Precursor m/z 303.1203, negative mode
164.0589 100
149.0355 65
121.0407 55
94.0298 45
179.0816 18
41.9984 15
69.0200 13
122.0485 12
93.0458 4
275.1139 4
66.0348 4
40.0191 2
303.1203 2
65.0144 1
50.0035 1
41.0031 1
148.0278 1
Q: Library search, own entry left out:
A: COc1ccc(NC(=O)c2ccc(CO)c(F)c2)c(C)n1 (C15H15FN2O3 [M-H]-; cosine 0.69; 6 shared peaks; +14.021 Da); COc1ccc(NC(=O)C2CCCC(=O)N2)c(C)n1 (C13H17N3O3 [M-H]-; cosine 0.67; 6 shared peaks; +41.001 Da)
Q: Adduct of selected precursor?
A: [M-H]-
Q: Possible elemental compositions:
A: C13H16N6O3 (-2.7 ppm), C15H19F3O3 (-3.5 ppm), C14H25O3PS (+4.5 ppm); 20 CHNOPSFCl formulas within 5 ppm
Q: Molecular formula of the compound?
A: C13H16N6O3
Q: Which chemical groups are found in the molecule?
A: amide, methoxy, benzene ring
Q: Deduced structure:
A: c1c(NC(C)=O)ccc(OC)c1NC(=O)CCn1cnnn1
Q: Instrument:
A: Orbitrap ID-X, MSn scans merged into one pseudo-MS2
Q: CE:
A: merged NCE 20/30/40/60
